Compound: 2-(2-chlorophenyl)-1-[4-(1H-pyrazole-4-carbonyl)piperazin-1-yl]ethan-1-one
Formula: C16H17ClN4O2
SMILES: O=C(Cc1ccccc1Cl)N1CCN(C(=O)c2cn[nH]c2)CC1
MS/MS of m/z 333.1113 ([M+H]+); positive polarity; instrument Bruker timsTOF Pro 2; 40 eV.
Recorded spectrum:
strong (>30%): 87.0923 [C4H11N2+] 95.0242 [C4H3N2O+] 125.0155 [C7H6Cl+]
weak (<5%): 138.0661 [C6H8N3O+] 181.1089 [C8H13N4O+] 196.0525 [C10H11ClNO+] 239.0944 [C12H16ClN2O+]
